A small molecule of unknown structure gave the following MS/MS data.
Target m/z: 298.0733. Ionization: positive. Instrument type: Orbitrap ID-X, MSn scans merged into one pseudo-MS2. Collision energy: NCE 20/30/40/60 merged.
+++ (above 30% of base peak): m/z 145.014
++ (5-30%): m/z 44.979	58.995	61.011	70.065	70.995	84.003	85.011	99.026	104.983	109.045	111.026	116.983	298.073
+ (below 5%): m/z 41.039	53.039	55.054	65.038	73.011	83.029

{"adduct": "[M+H-H2O]+", "formula": "C14H18FNO2S2", "smiles": "O=C(Cc1ccc(F)cc1)NCC1(O)CSCCSC1"}
